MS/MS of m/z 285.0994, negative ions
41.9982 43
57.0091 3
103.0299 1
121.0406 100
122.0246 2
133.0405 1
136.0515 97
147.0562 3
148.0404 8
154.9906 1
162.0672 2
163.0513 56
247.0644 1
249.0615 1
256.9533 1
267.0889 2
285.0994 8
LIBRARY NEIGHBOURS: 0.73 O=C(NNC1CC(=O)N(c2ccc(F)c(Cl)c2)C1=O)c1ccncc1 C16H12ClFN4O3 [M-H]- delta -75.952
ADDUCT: [M-H]-
FORMULA: C14H14N4O3
PRECURSOR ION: C14H13N4O3-
FRAGMENTS: 163.0513 C8H7N2O2-, 136.0515 C6H6N3O-, 121.0406 C6H5N2O-
DIAGNOSTIC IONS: 41.9982 = cyanate
GROUPS: amide, alcohol, pyridine
NAME: Pyridoxal isonicotinoyl hydrazone
SMILES: c1cc(C(=O)NN=Cc2c(CO)cnc(C)c2O)ccn1
INSTRUMENT: Orbitrap ID-X
COLLISION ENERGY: 30% (normalized)
